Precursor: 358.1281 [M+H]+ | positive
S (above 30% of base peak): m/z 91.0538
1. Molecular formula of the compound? C19H19NO6
2. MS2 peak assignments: 91.0538 C7H7+
3. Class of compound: Carboxylic acids and derivatives / Amino acids, peptides, and analogues
4. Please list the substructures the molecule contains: carboxylic acid, ester, carbamate, benzene ring
5. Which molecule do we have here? Z-Asp(OBzl)-OH
6. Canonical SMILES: O=C(CC(NC(=O)OCc1ccccc1)C(=O)O)OCc1ccccc1
7. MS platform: Orbitrap ID-X
8. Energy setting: NCE 60%
